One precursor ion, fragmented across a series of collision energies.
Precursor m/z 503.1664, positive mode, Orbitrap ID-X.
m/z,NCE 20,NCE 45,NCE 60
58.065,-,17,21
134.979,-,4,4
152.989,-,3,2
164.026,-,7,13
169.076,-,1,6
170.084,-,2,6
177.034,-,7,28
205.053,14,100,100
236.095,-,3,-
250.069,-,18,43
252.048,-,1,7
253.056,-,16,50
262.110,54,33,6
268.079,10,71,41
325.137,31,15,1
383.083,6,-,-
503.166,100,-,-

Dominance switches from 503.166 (C28H28ClN4OS+) to 205.053 (C11H10ClN2+) across the collision energy range.
Adduct: [M+H]+
Fragments: 325.137 C19H21N2OS+; 268.079 C16H14NOS+; 262.110 C14H17ClN3+; 250.069 C16H12NS+; 205.053 C11H10ClN2+; 164.026 C9H7ClN+; 58.065 C3H8N+
Formula: C28H27ClN4OS
Smiles: Cc1ccc(NCCN(C)CCNc2ccnc3cc(Cl)ccc23)c2c(=O)c3ccccc3sc12
